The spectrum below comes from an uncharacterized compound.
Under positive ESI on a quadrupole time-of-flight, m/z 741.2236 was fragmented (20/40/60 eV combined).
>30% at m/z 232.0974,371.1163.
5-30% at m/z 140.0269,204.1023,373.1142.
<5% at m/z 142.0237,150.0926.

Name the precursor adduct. [2M+H]+
From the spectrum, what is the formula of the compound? C20H19ClN2O3
Substructures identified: amide; lactam; phenol; benzene ring; aryl chloride
SMILES: O=C(C1CC(=O)N(c2ccccc2Cl)C1)N1CCc2ccc(O)cc2C1
